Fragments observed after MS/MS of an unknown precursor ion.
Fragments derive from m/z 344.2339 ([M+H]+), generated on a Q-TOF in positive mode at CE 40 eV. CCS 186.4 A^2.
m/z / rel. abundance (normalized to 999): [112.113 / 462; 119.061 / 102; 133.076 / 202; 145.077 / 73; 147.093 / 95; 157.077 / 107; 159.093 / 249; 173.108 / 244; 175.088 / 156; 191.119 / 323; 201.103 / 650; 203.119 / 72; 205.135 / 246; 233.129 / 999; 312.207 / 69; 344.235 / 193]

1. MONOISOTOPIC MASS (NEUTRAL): 343.2260
2. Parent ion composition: C20H30N3O2+
3. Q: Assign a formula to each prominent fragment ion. 233.129 C13H17N2O2+, 201.103 C12H13N2O+, 112.113 C7H14N+
4. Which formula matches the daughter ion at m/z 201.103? C12H13N2O+
5. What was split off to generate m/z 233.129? C7H13N
6. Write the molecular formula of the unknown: C20H29N3O2
7. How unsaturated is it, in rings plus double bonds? 8
8. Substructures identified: amide, methoxy, piperidine, pyrazole
9. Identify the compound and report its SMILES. COCCn1nccc1C12CCC(C1)C2C(=O)N1CCC2(CC1)CC2
